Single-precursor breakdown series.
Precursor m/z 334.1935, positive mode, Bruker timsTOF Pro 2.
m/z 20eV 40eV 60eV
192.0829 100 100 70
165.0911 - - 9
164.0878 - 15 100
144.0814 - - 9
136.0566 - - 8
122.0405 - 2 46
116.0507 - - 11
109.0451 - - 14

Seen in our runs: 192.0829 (C11H11FNO+) tops the low-energy scan, 164.0878 (C10H11FN+) tops the high-energy scan.
1. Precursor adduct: [M+H]+
2. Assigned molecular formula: C18H24FN3O2
3. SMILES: C1CCN(c2ccc(C(=O)NC3CCC(=O)NC3(C)C)cc2F)C1
